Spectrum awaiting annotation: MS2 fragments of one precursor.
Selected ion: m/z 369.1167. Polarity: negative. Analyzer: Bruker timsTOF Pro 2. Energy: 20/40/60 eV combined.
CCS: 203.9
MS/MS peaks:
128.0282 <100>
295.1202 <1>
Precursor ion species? [M+Cl]-. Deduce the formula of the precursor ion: C16H22ClN4O2S-. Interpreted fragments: 128.0282 C4H6N3S-. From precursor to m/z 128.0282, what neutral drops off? C12H16ClNO2. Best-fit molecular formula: C16H22N4O2S. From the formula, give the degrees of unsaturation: 8. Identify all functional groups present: alcohol; urea; benzene ring. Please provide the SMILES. CCc1nnc(NC(=O)NC(c2ccccc2)C(C)(C)CO)s1.
